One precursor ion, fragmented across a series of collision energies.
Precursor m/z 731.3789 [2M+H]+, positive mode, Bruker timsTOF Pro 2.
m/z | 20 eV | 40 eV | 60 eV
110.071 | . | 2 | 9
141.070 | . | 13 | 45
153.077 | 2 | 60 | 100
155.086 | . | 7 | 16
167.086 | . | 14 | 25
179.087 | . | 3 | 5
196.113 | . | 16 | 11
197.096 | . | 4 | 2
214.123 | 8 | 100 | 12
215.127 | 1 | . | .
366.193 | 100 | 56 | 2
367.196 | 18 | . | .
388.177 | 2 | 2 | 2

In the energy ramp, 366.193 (C20H24N5O2+) starts as the base peak and 153.077 (C6H9N4O+) ends as it.
Question: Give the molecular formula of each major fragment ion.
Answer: 366.193 C20H24N5O2+, 214.123 C14H16NO+, 196.113 C14H14N+, 167.086 C13H11+, 155.086 C12H11+, 153.077 C6H9N4O+, 141.070 C11H9+
Question: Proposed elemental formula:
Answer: C20H23N5O2
Question: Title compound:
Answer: N-[(4-ethyl-4H-1,2,4-triazol-3-yl)methyl]-3-[(naphthalen-1-yl)methoxy]azetidine-1-carboxamide
Question: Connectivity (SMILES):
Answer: CCn1cnnc1CNC(=O)N1CC(OCc2cccc3ccccc23)C1
